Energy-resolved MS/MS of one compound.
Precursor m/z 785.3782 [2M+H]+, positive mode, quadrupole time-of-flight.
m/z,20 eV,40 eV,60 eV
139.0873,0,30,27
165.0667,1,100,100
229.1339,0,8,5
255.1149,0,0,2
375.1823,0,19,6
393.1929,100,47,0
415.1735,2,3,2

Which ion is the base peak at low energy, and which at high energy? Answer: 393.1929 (C22H25N4O3+) and 165.0667 (C8H9N2O2+), respectively.
fragments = 393.1929 C22H25N4O3+; 375.1823 C22H23N4O2+; 165.0667 C8H9N2O2+; 139.0873 C7H11N2O+
formula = C22H24N4O3
smiles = c1cccc(Cn2cc(C3OCCC3C(=O)Nc3cn(CC)ccc3=O)cn2)c1
